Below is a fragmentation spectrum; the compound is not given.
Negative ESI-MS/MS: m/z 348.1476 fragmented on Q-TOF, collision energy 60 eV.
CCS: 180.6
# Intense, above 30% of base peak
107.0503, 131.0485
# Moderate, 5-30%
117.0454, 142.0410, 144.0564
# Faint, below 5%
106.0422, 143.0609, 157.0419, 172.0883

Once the [M-H]- adduct is accounted for, M = 348.1476 + 1.0073 = 349.1549 Da.
53 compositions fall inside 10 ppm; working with C19H19N5O2 (+2.9 ppm; RDBE 13).
MS2 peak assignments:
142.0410 C8H4N3-, loss of C11H14N2O2
131.0485 C9H7O-, loss of C10H11N5O
107.0503 C7H7O-, loss of C12H11N5O
Fragment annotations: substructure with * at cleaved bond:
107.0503 *Oc1ccccc1C
Formula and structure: C19H19N5O2; c1cccc(NC(=O)COc2ccccc2C)c1-c1nnnn1C1CC1
